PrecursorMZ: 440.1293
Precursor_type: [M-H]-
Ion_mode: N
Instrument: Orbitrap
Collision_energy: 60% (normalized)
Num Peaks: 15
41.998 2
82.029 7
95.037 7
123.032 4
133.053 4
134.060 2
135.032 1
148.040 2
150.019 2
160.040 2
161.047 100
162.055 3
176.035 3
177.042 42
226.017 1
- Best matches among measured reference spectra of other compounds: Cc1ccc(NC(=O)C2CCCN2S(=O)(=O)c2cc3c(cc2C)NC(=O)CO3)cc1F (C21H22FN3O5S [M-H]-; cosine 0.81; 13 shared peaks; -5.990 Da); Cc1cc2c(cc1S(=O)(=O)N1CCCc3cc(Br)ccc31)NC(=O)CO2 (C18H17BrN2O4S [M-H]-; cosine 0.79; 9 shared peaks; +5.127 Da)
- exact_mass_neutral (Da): 441.1358
- Formula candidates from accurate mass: C23H19N7OS (-1.4 ppm), C22H23N3O5S (+1.7 ppm), C10H30Cl2N9O2PS (+1.8 ppm), C12H30ClFN5O5PS (-2.7 ppm), C14H28Cl2F3N5OS (+5.0 ppm); 113 CHNOPSFCl formulas within 5 ppm
- Chemical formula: C22H23N3O5S
- Write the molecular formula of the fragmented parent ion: C22H22N3O5S-
- For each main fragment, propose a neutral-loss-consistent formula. 161.047 C9H7NO2-, 133.053 C8H7NO-, 95.037 C5H5NO-, 82.029 C4H4NO-
- Name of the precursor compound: 7-{[2-(2,3-DIHYDRO-1H-INDOLE-1-CARBONYL)PYRROLIDIN-1-YL]SULFONYL}-6-METHYL-3,4-DIHYDRO-2H-1,4-BENZOXAZIN-3-ONE
- Identify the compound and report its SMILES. Cc1cc2c(cc1S(=O)(=O)N1CCCC1C(=O)N1CCc3ccccc31)OCC(=O)N2
